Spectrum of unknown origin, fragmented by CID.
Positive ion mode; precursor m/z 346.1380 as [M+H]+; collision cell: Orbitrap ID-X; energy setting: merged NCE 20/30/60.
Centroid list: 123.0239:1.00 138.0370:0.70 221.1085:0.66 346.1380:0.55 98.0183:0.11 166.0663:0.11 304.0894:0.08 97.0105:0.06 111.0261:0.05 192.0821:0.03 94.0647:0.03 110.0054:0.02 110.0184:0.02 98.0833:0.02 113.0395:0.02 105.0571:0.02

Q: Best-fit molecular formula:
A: C18H20FN3OS
Q: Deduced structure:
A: O=C(c1ccc(F)cc1)N1CCN(Cc2nc(C3CC3)cs2)CC1
